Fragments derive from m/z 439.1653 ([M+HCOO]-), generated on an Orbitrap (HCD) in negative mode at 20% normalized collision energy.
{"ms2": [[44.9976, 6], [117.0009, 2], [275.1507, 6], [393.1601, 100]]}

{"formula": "C18H26N4O4S", "precursor_ion": "C19H27N4O6S-", "neutral_losses": "CH2O2 (formic acid from the adduct) to 393.1601", "smiles": "CC(C)C(=O)Nc1cc(C(=O)N2CCN(C3CCS(=O)(=O)C3)CC2)ccn1"}
